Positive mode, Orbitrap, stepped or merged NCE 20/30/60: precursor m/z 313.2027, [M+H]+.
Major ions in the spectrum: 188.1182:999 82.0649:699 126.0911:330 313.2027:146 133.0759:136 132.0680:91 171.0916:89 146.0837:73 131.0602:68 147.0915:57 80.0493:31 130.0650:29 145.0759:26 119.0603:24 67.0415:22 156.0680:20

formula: C18H24N4O
smiles: Cc1cc(C)n(-c2ccccc2NC(=O)CCC2CCNC2)n1
